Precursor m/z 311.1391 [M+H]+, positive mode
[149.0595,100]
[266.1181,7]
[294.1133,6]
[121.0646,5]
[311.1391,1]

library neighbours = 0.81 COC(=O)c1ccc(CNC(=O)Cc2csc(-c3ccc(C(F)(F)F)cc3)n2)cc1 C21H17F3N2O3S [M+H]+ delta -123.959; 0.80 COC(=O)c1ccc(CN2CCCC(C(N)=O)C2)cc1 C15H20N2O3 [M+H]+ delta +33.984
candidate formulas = C18H18N2O3 (+0.3 ppm), C10H19F5N2O3 (+0.8 ppm), C12H24Cl2N4O (-2.9 ppm), C12H19N6O2P (+3.6 ppm), C15H25ClF2S (-4.9 ppm); 20 CHNOPSFCl formulas within 5 ppm
formula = C18H18N2O3
smiles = CCOc1ccccc1C(=O)N1c2ccccc2CC1C(N)=O
instrument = Orbitrap ID-X
collision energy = NCE 15
